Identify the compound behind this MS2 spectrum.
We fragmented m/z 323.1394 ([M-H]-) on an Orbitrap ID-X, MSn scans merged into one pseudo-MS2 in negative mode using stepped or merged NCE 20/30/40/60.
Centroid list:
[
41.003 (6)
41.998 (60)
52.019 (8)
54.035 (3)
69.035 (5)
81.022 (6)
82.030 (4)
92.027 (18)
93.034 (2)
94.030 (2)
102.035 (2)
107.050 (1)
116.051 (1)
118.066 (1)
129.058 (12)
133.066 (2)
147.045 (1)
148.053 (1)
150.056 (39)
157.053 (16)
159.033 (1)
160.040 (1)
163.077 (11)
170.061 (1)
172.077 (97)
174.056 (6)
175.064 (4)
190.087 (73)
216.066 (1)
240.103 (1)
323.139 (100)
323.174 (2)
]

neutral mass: 324.1474
fragments: 190.087 C11H12NO2-, 172.077 C11H10NO-, 150.056 C8H8NO2-, 92.027 C6H4O-, 41.998 CNO-
diagnostic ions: 41.998 = cyanate
formula: C19H20N2O3
smiles: COc1cccc(C(=O)NC2CCC(=O)NC2c2ccccc2)c1
